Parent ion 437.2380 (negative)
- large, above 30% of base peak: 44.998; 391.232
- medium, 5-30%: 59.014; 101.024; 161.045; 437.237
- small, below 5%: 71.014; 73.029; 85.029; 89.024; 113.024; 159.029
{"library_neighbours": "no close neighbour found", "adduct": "[M+HCOO]-", "neutral_mass": "392.2410", "candidate_formulas": "C19H35F2N2O2P (-1.6 ppm), C20H35ClF2N2O (-2.0 ppm), C19H36O8 (-3.1 ppm), C22H39Cl2F (-3.8 ppm); 21 CHNOPSFCl formulas within 5 ppm", "formula": "C19H36O8", "precursor_ion": "C20H37O10-", "class": "Prenol lipids / Terpene glycosides", "groups": "alcohol, glycoside", "smiles": "CC(O)CCC1C(COC2OC(CO)C(O)C(O)C2O)CC(O)CC1(C)C", "instrument": "Orbitrap ID-X", "collision_energy": "merged NCE 20/30/60"}
